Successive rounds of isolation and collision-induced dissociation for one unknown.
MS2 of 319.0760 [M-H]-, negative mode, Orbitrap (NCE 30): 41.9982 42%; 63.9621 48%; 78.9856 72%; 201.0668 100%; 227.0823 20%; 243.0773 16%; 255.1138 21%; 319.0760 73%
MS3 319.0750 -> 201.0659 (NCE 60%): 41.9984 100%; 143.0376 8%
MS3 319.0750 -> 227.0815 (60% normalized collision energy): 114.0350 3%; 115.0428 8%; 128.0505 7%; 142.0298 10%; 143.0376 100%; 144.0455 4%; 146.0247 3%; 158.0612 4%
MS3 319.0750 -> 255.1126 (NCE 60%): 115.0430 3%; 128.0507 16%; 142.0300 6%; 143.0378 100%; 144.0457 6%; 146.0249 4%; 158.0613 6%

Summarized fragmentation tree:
C15H15N2O4S- -(C4H6O2S)-> C11H9N2O2-
C15H15N2O4S- -(C2H4O2S)-> C13H11N2O2-
C15H15N2O4S- -(O2S)-> C15H15N2O2-
FORMULA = C15H16N2O4S
SMILES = COc1ccc2nccc(C(=O)NC3CCS(=O)(=O)C3)c2c1
